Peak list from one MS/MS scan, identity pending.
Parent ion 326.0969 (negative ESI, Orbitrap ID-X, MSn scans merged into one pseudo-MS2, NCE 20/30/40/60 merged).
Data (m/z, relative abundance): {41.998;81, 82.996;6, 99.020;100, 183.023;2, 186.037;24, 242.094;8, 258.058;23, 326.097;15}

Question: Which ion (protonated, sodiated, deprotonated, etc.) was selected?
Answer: [M-H]-
Question: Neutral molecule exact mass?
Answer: 327.1041
Question: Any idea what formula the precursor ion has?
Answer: C17H16N3O2S-
Question: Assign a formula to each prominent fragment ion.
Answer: 242.094 C13H12N3O2-; 99.020 C3H3N2O2-; 41.998 CNO-
Question: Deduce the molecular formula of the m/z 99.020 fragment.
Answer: C3H3N2O2-
Question: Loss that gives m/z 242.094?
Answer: C4H4S
Question: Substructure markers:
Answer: 41.998 = cyanate
Question: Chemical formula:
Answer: C17H17N3O2S
Question: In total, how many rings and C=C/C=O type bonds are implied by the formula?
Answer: 11
Question: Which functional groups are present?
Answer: amide, benzene ring, indole, thiophene
Question: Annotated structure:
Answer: O=C(CNC(=O)c1cccs1)NCCc1c[nH]c2ccccc12
